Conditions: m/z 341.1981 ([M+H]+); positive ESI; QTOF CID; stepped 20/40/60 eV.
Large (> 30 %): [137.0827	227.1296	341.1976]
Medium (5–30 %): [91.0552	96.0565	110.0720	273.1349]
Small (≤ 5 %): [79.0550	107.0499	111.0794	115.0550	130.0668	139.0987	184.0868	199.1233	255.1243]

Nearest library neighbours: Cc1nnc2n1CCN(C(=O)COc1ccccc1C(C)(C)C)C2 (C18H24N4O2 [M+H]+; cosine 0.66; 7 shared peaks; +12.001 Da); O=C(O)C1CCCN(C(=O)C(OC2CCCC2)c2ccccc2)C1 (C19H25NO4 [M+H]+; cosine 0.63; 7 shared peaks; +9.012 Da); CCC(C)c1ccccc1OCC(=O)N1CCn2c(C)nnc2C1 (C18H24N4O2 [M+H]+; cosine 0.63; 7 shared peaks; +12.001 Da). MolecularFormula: C19H24N4O2. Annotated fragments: 273.1349 C14H17N4O2+; 227.1296 C13H15N4+; 139.0987 C6H11N4+; 137.0827 C6H9N4+; 110.0720 C5H8N3+; 107.0499 C7H7O+; 96.0565 C4H6N3+; 91.0552 C7H7+. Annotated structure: C1Cn2c(C)nnc2CN1C(=O)C(OC1CCCC1)c1ccccc1.
